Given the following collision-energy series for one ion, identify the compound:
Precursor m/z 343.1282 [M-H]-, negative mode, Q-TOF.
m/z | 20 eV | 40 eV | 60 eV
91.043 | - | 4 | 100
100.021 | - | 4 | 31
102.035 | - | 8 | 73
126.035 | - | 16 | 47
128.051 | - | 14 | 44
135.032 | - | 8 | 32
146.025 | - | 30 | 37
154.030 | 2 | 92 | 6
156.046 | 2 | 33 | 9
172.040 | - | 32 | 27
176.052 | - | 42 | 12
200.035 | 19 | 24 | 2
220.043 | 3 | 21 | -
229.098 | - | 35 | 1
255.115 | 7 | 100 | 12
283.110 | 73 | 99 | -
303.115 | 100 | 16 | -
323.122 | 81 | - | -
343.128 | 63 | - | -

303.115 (C16H16FN2O3-) rules the low-energy spectrum, and 91.043 (C6H5N-) rules the high-energy one.
1. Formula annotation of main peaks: 323.122 C16H17F2N2O3-; 303.115 C16H16FN2O3-; 283.110 C16H15N2O3-; 229.098 C13H13N2O2-; 220.043 C11H7FNO3-; 200.035 C11H6NO3-; 176.052 C10H7FNO-; 172.040 C10H6NO2-
2. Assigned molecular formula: C16H19F3N2O3
3. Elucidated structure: O=C(CCC(F)(F)F)Nc1ccc(C(=O)OC2CCNCC2)cc1
4. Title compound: piperidin-4-yl 4-(4,4,4-trifluorobutanamido)benzoate
